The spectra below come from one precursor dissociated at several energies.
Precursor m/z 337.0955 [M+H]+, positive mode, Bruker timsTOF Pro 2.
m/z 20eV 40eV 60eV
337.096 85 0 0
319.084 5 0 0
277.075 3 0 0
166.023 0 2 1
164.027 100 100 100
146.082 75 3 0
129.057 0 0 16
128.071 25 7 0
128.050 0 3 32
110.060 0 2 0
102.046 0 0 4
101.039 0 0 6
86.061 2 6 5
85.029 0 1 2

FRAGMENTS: 164.027 C9H7ClN+, 146.082 C6H12NO3+, 129.057 C9H7N+, 128.071 C6H10NO2+, 128.050 C9H6N+
FORMULA: C16H17ClN2O4
SMILES: C1COC(CC(=O)O)CN1C(=O)Cc1c[nH]c2cc(Cl)ccc12
